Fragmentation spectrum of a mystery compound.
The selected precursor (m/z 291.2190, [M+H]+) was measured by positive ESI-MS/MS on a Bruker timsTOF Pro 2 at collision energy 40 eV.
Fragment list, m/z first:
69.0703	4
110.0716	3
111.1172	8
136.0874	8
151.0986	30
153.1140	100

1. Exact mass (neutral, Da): 290.2107
2. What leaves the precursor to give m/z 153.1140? C9H14O
3. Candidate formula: C16H26N4O
4. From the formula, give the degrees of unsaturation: 6
5. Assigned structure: CCC1CCC(C(=O)N2CCC(c3nnc[nH]3)CC2)CC1
6. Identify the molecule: 1-[(1s,4r)-4-ethylcyclohexanecarbonyl]-4-(4H-1,2,4-triazol-3-yl)piperidine
